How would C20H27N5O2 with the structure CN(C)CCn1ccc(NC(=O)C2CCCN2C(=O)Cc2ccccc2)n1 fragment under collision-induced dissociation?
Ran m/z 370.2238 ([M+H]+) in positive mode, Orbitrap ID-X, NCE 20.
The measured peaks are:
70.0651 37
72.0807 56
155.1292 5
188.1071 95
216.1022 50
252.1824 3
352.2135 2
370.2237 100
